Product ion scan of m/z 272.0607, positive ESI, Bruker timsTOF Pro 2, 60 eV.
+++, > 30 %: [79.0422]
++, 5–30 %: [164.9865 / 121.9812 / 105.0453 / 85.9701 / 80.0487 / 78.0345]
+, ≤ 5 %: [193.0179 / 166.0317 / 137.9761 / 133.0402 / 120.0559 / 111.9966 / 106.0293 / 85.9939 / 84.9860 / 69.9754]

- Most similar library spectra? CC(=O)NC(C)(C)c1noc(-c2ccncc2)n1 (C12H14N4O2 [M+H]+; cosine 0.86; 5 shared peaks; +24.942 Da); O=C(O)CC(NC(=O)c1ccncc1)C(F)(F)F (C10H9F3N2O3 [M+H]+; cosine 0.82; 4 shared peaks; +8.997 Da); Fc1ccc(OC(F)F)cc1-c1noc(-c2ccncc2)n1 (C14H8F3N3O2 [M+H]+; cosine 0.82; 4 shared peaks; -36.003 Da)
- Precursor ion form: [M+H]+
- Anyone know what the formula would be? C12H9N5OS
- Which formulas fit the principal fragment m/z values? 164.9865 C5HN4OS+; 121.9812 C4N3S+; 105.0453 C6H5N2+; 79.0422 C5H5N+; 78.0345 C5H4N+
- Structure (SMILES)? N#Cc1c(NC(=O)c2ccncc2)nc2n1CCS2
